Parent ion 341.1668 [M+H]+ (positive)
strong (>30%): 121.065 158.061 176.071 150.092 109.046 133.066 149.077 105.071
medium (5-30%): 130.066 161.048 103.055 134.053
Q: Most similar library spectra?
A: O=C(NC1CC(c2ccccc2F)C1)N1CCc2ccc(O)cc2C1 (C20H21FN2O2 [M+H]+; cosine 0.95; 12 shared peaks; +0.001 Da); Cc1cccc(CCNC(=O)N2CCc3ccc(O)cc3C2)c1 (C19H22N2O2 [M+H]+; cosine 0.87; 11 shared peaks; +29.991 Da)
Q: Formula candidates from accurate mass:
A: C20H21FN2O2 (+2.4 ppm), C10H22F2N8OS (-3.0 ppm), C15H24N4O3S (+7.7 ppm); 46 CHNOPSFCl formulas within 10 ppm
Q: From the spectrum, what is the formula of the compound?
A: C20H21FN2O2
Q: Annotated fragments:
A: 176.071 C10H10NO2+; 121.065 C8H9O+; 109.046 C7H6F+
Q: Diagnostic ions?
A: 109.046 = fluorobenzyl
Q: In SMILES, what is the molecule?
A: O=C(NC1CC(c2cccc(F)c2)C1)N1CCc2ccc(O)cc2C1
Q: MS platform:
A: Bruker timsTOF Pro 2
Q: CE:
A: 40 eV
Q: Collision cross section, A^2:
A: 192.4
